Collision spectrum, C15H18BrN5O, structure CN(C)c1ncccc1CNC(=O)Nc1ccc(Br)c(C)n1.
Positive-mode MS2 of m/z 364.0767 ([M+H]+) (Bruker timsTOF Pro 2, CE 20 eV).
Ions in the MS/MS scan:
MAJOR [> 30 %]: m/z 135.092 178.098
MODERATE [5–30 %]: m/z 152.119 186.987 212.966 364.077
